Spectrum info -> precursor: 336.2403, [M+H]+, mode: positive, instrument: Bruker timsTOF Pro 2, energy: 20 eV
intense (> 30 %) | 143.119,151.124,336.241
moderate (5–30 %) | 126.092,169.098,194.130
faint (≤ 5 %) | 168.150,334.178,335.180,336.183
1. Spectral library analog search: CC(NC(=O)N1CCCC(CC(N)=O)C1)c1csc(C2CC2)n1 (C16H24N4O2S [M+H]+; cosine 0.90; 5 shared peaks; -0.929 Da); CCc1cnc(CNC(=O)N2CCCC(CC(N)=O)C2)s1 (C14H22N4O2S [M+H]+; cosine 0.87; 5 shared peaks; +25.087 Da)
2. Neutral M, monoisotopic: 335.2321
3. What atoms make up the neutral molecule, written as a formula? C17H29N5O2
4. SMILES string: C1CC(CC(N)=O)CN(C(=O)NC(C)Cc2c(C)nn(C)c2C)C1
5. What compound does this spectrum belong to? 3-(carbamoylmethyl)-N-[1-(1,3,5-trimethyl-1H-pyrazol-4-yl)propan-2-yl]piperidine-1-carboxamide
